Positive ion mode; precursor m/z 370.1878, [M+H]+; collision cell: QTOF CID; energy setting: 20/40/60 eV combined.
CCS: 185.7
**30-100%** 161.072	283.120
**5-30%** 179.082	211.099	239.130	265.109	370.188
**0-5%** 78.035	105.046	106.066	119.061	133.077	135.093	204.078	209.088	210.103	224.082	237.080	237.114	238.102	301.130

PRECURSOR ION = C19H24N5O3+
FRAGMENTS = 283.120 C15H15N4O2+; 265.109 C15H13N4O+; 239.130 C14H15N4+; 211.099 C12H11N4+; 179.082 C9H11N2O2+; 161.072 C9H9N2O+; 135.093 C8H11N2+
NEUTRAL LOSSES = C4H9NO (morpholine) to 283.120
FORMULA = C19H23N5O3
SMILES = C1CN(C(=O)c2cnn3c2CC(CNC(=O)c2ccccn2)CC3)CCO1
